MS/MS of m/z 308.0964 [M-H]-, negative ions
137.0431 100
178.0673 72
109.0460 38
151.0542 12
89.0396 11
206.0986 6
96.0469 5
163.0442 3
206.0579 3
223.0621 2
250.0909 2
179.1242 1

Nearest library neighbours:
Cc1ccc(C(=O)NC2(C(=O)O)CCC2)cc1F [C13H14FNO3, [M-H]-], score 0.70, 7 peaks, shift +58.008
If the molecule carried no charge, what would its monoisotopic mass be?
309.1035
Formulas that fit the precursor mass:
C9H18F3NO7 (+0.5 ppm), C15H19NO4S (+0.6 ppm), C7H15F4N5O4 (-7.6 ppm), C13H22ClFNO2P (-7.7 ppm), C11H21ClN3O3P (+9.0 ppm); 42 CHNOPSFCl formulas within 10 ppm
Which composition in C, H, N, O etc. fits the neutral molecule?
C15H19NO4S
Elemental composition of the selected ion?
C15H18NO4S-
Peak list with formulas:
137.0431 C8H9S-; 96.0469 C5H6NO-
Report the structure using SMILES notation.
O=C(O)CC1COCCN1C(=O)c1csc2c1CCCC2
Best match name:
2-[4-(4,5,6,7-tetrahydro-1-benzothiophene-3-carbonyl)morpholin-3-yl]acetic acid
MS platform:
Bruker timsTOF Pro 2
CE:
40 eV
Collision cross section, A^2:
181.3
